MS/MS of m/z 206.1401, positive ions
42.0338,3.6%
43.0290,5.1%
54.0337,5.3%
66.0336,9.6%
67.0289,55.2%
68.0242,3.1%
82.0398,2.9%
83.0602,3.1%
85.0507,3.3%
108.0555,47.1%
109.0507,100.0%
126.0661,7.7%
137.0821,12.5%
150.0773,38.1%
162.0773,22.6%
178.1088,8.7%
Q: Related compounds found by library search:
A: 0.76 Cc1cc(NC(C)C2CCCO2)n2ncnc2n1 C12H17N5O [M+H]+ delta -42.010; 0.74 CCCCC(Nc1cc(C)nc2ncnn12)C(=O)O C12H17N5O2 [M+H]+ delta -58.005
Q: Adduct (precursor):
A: [M+H]+
Q: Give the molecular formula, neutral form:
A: C10H15N5
Q: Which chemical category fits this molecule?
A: Organoheterocyclic compounds > Triazolopyrimidines
Q: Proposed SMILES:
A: CCN(CC)c1cc(C)nc2ncnn12
Q: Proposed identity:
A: trapidil
Q: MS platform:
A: Orbitrap ID-X
Q: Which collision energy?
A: NCE 60%
